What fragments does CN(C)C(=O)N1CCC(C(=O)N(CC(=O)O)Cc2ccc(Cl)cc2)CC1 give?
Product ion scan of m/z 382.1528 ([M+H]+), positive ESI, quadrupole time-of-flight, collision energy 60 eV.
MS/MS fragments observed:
1) 72.0453 58 <C3H6NO+>
2) 89.0395 65 <C7H5+>
3) 99.0003 35
4) 125.0160 999 <C7H6Cl+>
CCS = 187.6
